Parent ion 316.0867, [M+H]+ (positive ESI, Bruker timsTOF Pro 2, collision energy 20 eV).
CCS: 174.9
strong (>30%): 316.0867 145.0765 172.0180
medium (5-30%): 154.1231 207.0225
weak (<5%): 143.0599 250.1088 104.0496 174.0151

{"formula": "C14H13N5O2S", "smiles": "Cc1ccnc(NS(=O)(=O)c2cnn(-c3ccccc3)c2)n1"}
